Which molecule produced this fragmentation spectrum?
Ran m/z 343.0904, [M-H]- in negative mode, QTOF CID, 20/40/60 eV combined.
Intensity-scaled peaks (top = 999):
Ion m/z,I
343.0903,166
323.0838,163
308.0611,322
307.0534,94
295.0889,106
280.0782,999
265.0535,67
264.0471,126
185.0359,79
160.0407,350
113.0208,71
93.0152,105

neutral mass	344.0972
precursor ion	C18H13F2N2O3-
neutral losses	FH (hydrogen fluoride) to 323.0838
formula	C18H14F2N2O3
rdbe	12
groups	amide; imide; benzene ring; aryl fluoride
smiles	CC(NC(=O)c1ccc2c(c1)C(=O)N(C)C2=O)c1ccc(F)cc1F
name	N-[1-(2,4-difluorophenyl)ethyl]-2-methyl-1,3-dioxo-2,3-dihydro-1H-isoindole-5-carboxamide
